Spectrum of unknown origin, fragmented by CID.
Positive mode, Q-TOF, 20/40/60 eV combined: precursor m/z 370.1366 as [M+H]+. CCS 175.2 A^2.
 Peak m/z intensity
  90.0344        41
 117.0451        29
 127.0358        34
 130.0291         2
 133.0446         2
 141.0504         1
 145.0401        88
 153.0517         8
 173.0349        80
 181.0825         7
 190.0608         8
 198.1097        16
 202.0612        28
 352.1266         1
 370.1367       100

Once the [M+H]+ adduct is accounted for, M = 370.1366 - 1.0073 = 369.1293 Da.
Accurate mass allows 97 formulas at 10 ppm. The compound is C20H17F2N3O2 (+1.2 ppm, 13 rings plus double bonds).
Taking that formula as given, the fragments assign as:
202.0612 C10H8N3O2+, loss of C10H10F2
198.1097 C11H14F2N+, loss of C9H4N2O2
190.0608 C9H8N3O2+, loss of C11H10F2
173.0349 C9H5N2O2+, loss of C11H13F2N
153.0517 C9H7F2+, loss of C11H11N3O2
145.0401 C8H5N2O+, loss of C12H13F2NO
127.0358 C7H5F2+, loss of C13H13N3O2
117.0451 C7H5N2+, loss of C13H13F2NO2
90.0344 C6H4N+, loss of C14H14F2N2O2
Here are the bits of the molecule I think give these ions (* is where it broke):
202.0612 *CN(*)C(=O)c1n[nH]c(=O)c2ccccc12
198.1097 *N1CCCC1Cc1cc(F)ccc1F
190.0608 *N(*)C(=O)c1n[nH]c(=O)c2ccccc12
173.0349 *C(=O)c1n[nH]c(=O)c2ccccc12
Formula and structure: C20H17F2N3O2; O=C(c1n[nH]c(=O)c2ccccc12)N1CCCC1Cc1cc(F)ccc1F
Remember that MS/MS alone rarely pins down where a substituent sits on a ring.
